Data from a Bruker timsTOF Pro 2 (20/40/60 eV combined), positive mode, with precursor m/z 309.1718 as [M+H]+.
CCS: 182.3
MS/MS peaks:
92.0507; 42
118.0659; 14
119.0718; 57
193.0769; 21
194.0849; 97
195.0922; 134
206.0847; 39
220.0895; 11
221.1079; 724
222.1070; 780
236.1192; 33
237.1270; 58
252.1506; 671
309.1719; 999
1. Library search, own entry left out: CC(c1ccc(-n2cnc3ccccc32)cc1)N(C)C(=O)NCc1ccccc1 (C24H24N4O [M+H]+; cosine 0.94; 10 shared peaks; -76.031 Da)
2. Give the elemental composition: C18H20N4O
3. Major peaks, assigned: 252.1506 C16H18N3+, 236.1192 C15H14N3+, 221.1079 C15H13N2+, 206.0847 C14H10N2+, 195.0922 C13H11N2+, 194.0849 C13H10N2+
4. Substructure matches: urea, benzene ring, imidazole
5. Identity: 1-{1-[4-(1H-1,3-benzodiazol-1-yl)phenyl]ethyl}-1,3-dimethylurea
6. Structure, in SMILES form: CNC(=O)N(C)C(C)c1ccc(-n2cnc3ccccc32)cc1
